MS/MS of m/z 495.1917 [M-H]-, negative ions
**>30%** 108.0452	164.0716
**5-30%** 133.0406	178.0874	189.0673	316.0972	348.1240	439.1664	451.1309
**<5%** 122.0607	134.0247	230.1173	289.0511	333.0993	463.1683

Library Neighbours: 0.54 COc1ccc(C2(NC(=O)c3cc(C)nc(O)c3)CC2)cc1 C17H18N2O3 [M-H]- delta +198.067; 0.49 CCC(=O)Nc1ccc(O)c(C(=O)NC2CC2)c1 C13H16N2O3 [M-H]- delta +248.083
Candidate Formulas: C25H29ClN6O3 (0.0 ppm), C23H33FN4O3S2 (+2.3 ppm), C34H28N2S (+3.3 ppm), C16H37ClN4O9S (+4.0 ppm), C18H34F2O13 (+4.5 ppm); 169 CHNOPSFCl formulas within 5 ppm
Formula: C25H29ClN6O3
Precursor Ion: C25H28ClN6O3-
Fragments: 451.1309 C22H20ClN6O3-; 439.1664 C22H24ClN6O2-; 316.0972 C15H15ClN5O-; 164.0716 C9H10NO2-; 108.0452 C6H6NO-
Smiles: CCC(=O)Nc1cccc(Oc2nc(Nc3ccc(N4CCN(C)CC4)cc3OC)ncc2Cl)c1
Instrument: Orbitrap ID-X
Collision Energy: NCE 45
